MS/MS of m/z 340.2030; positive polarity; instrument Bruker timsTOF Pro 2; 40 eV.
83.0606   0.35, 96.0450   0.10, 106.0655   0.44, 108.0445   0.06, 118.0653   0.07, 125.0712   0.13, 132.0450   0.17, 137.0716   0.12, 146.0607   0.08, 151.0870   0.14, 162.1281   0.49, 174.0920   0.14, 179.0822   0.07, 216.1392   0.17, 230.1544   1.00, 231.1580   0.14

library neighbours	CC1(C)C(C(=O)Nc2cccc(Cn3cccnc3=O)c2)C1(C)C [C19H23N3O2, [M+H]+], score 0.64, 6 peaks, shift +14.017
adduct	[M+H]+
neutral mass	339.1947
formula	C20H25N3O2
smiles	O=C(CCCc1nc(C2CC2)no1)N1CCCCCc2ccccc21
name	4-(3-cyclopropyl-1,2,4-oxadiazol-5-yl)-1-(1,2,3,4,5,6-hexahydro-1-benzazocin-1-yl)butan-1-one
